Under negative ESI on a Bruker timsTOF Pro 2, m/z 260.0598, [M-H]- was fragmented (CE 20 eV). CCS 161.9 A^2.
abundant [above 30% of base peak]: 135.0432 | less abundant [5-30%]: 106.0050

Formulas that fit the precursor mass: C13H12ClN3O (+0.7 ppm), C14H7N5O (+7.7 ppm), C14H15NS2 (+9.5 ppm), C8H12FN5O2S (-9.6 ppm), C6H17ClN3O4P (+9.8 ppm); 28 CHNOPSFCl formulas within 10 ppm. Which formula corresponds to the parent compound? C13H12ClN3O. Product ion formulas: 135.0432 C6H5N3O-, 106.0050 C4N3O-. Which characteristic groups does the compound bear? nitrile, benzene ring, aryl chloride. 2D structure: CCc1nc(C#N)c(NCc2ccccc2Cl)o1. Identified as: 5-{[(2-chlorophenyl)methyl]amino}-2-ethyl-1,3-oxazole-4-carbonitrile.
